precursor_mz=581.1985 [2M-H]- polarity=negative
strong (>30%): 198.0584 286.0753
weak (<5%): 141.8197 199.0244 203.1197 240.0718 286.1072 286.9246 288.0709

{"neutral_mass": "291.1019", "formula": "C14H14FN3O3", "instrument": "Bruker timsTOF Pro 2", "collision_energy": "stepped 20/40/60 eV"}
